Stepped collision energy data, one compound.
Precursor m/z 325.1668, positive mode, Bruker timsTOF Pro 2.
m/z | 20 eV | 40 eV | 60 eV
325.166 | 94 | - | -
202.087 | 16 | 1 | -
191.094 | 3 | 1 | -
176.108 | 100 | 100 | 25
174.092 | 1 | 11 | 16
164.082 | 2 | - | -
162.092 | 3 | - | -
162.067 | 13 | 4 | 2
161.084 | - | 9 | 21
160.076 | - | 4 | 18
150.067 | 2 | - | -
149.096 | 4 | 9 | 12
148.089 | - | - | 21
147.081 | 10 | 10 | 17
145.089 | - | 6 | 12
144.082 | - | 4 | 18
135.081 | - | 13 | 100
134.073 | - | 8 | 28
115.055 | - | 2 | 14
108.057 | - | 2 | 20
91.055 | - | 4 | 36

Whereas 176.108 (C11H14NO+) is the most intense fragment under gentle conditions, 135.081 (C9H11O+) prevails under harsh ones.
Question: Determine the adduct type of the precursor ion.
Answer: [M+H]+
Question: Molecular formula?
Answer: C18H20N4O2
Question: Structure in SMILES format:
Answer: COc1ccc2c(c1)CN(Cc1cc(-c3cnn(C)c3)no1)CC2
